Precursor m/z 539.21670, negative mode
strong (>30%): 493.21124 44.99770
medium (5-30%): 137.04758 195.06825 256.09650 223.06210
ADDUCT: [M+HCOO]-
CANDIDATE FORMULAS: C22H29F3N8S (-0.6 ppm), C20H32F2N4O8 (-0.7 ppm), C31H30N2O4 (-4.2 ppm); 138 CHNOPSFCl formulas within 5 ppm
FORMULA: C31H30N2O4
FRAGMENTS: 493.21124 C31H29N2O4-; 256.09650 C15H14NO3-; 195.06825 C13H9NO-
SMILES: Cc1ccc(C(NC(=O)Cc2ccc3oc(C(O)c4c(C)noc4C)cc3c2)c2ccccc2)c(C)c1
INSTRUMENT: Orbitrap ID-X, MSn scans merged into one pseudo-MS2
COLLISION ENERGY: merged NCE 15/20/40/60
